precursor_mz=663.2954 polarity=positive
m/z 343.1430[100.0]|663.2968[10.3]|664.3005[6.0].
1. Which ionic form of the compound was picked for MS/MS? [2M+Na]+
2. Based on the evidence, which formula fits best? C20H20N2O2
3. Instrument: Bruker timsTOF Pro 2
4. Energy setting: 20 eV
5. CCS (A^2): 259.0
